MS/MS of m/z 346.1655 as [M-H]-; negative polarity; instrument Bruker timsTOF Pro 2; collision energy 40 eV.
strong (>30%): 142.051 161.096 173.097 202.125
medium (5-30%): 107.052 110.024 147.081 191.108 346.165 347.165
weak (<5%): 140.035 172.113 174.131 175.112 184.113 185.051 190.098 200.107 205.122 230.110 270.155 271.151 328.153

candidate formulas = C14H26ClN5O3 (+1.0 ppm), C19H25NO5 (-1.4 ppm), C20H21N5O (-5.3 ppm), C15H29N3O2S2 (+7.7 ppm); 39 CHNOPSFCl formulas within 10 ppm
formula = C19H25NO5
fragments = 202.125 C13H16NO-, 173.097 C12H13O-, 161.096 C11H13O-
smiles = COc1ccc(C)cc1C1(CNC(=O)C2CC2C(=O)O)CCOCC1
